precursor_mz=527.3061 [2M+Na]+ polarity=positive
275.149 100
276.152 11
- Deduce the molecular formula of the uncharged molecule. C12H20N4O2
- Determine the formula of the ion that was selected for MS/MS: C24H40N8NaO4+
- Rings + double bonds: 5
- Instrument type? Bruker timsTOF Pro 2
- Energy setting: 40 eV
- Collision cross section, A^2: 214.3
